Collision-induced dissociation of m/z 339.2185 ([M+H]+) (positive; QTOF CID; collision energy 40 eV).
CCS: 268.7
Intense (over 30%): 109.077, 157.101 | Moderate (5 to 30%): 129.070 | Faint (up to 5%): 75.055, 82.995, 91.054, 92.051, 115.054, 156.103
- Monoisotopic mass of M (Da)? 338.2107
- Note: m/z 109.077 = C6H9N2+
- Seeing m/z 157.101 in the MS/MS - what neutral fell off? C8H14N4O
- What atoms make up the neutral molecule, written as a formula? C20H26N4O
- How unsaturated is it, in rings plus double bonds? 10
- Suggested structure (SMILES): CC(c1cnn(C)c1)N(C)C(=O)NC1CC2CCCc3cccc1c32
